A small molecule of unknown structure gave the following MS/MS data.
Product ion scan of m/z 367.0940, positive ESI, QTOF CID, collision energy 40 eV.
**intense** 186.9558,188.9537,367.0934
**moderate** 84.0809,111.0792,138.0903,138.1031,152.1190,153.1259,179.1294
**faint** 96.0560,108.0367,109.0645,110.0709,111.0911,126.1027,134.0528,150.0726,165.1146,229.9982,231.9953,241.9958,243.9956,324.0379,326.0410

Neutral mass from [M+H]+: 367.0940 - 1.0073 = 366.0867 Da.
Allowing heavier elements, C16H20BrFN4 fits at +3.2 ppm (RDBE 8).
Here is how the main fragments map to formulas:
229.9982 C9H10BrFN+, loss of C7H11N3
186.9558 C7H5BrF+, loss of C9H16N4
179.1294 C9H15N4+, loss of C7H6BrF
165.1146 C8H13N4+, loss of C8H8BrF
153.1259 C8H15N3+, loss of C8H6BrFN
152.1190 C8H14N3+, loss of C8H7BrFN
138.1031 C7H12N3+, loss of C9H9BrFN
138.0903 C6H10N4+, loss of C10H11BrF
111.0792 C5H9N3+, loss of C11H12BrFN
The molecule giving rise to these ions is CC(C)Cc1nnc2n1CCN(Cc1ccc(Br)c(F)c1)C2 (C16H20BrFN4).
